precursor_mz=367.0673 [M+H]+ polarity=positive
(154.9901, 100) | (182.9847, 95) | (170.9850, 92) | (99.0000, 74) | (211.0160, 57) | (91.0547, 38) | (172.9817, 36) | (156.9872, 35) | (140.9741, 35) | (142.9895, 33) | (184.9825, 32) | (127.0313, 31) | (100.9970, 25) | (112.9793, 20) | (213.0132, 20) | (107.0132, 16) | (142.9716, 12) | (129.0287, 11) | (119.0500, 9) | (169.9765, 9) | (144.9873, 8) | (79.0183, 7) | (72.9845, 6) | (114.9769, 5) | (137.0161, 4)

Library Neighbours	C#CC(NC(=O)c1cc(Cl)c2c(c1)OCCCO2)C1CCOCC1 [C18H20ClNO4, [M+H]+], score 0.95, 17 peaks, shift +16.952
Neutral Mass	366.0594
Formula	C14H14ClF3N2O4
Fragments	211.0160 C10H8ClO3+, 182.9847 C8H4ClO3+, 169.9765 C7H3ClO3+, 142.9895 C6H4ClO2+, 140.9741 C6H2ClO2+, 112.9793 C5H2ClO+, 107.0132 C6H3O2+
Smiles	O=C(CNC(=O)c1cc(Cl)c2c(c1)OCCCO2)NCC(F)(F)F
Instrument	Bruker timsTOF Pro 2
Collision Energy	60 eV
Ccs	184.3
